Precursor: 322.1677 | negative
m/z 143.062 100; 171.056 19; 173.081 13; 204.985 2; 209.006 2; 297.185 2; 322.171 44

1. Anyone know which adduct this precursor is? [M-H]-
2. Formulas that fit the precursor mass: C10H23ClFN9 (+0.2 ppm), C18H21N5O (+1.1 ppm), C15H27F2NO2S (+5.9 ppm), C12H26ClN5O3 (+7.9 ppm), C15H25N5OS (-9.3 ppm); 22 CHNOPSFCl formulas within 10 ppm
3. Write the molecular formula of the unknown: C18H21N5O
4. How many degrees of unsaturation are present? 11
5. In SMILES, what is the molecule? O=C(CCc1nc2ccccc2[nH]1)N1CCCC(n2cccn2)C1
6. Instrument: Bruker timsTOF Pro 2
7. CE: stepped 20/40/60 eV
8. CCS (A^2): 188.2
